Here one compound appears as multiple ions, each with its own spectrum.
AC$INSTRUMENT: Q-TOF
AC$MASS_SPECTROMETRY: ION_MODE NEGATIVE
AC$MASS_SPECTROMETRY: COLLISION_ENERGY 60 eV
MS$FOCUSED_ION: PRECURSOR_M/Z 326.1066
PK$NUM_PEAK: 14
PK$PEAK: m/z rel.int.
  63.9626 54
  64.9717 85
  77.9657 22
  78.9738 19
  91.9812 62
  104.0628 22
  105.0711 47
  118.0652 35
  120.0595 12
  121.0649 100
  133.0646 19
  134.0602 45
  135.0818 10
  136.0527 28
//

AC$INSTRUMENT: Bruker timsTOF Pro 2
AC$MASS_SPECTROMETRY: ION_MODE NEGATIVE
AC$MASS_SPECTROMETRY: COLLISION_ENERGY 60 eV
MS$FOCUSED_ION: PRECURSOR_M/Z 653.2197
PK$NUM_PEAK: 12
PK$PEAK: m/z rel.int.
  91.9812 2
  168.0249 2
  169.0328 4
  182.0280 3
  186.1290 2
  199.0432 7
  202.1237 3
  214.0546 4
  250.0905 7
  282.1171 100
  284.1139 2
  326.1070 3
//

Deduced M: 327.1139 from 326.1066 as [M-H]-; 327.1135 from 653.2197 as [2M-H]-.
formula: C15H21NO5S
fragments: from the [2M-H]- precursor, 282.1171 C14H20NO3S-; 250.0905 C13H16NO2S-; 214.0546 C9H12NO3S-; 199.0432 C9H11O3S-; 169.0328 C8H9O2S-
smiles: OC(=O)C1CN(S(=O)(=O)c2c(C)cc(C)cc2OC)CC1C
